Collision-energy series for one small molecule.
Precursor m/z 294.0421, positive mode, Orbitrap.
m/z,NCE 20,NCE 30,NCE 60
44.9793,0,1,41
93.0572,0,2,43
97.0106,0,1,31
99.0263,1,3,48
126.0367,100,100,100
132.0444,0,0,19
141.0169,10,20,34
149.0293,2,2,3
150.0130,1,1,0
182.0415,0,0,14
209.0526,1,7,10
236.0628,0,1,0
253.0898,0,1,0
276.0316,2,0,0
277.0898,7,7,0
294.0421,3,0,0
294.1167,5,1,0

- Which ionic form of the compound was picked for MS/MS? [M+H-H2O]+
- Peak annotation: 141.0169 C7H6FS+, 126.0367 C6H8NS+, 99.0263 C5H7S+, 97.0106 C5H5S+, 44.9793 CHS+
- Formula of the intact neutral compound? C14H14FNO2S2
- Suggested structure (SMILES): O=C(CSc1ccc(F)cc1)NCC(O)c1ccsc1
